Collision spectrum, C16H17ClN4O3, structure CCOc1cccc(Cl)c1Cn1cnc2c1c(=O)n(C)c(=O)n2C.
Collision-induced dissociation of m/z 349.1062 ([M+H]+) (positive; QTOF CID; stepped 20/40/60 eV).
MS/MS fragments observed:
169.042:999 125.016:310 141.011:217 105.070:188 77.039:134 134.073:115 141.047:86 133.065:85 349.107:70 89.039:70 99.000:33 79.054:33 116.062:33
CCS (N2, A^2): 178.0
